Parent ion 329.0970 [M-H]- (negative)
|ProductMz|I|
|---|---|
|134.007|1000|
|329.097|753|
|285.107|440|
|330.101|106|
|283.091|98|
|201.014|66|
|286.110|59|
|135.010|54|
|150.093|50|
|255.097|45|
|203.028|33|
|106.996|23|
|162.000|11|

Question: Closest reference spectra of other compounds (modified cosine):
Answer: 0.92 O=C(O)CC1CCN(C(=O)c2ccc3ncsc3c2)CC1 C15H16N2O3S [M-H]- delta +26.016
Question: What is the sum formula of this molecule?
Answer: C17H18N2O3S
Question: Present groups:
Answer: carboxylic acid; amide; benzene ring; pyrrolidine; thiazole
Question: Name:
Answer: 1-(1,3-benzothiazole-6-carbonyl)-octahydro-1H-indole-2-carboxylic acid
Question: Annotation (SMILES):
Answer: C(=O)(O)C1CC2CCCCC2N1C(=O)c1ccc2ncsc2c1
Question: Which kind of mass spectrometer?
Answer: Bruker timsTOF Pro 2
Question: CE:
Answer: stepped 20/40/60 eV
Question: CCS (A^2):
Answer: 179.4
